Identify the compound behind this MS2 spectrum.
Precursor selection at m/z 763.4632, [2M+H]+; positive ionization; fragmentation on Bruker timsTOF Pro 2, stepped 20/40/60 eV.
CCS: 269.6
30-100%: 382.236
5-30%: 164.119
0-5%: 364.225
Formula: C20H27N7O
Smiles: Cc1cc(C(=O)NCCc2nnc3n2CCCCC3)c2cnn(C(C)C)c2n1
